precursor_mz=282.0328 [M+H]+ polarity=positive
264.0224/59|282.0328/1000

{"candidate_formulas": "C13H9ClFNO3 (+0.1 ppm), C11H5F2N3O4 (+2.5 ppm), C8H10Cl2FN5O (+3.1 ppm); 22 CHNOPSFCl formulas within 5 ppm", "formula": "C13H9ClFNO3", "groups": "carboxylic acid; benzene ring; pyridine; aryl fluoride; aryl chloride", "smiles": "O=C(O)c1cn(C2CC2)c2cc(Cl)c(F)cc2c1=O", "instrument": "Orbitrap ID-X", "collision_energy": "20% (normalized)"}
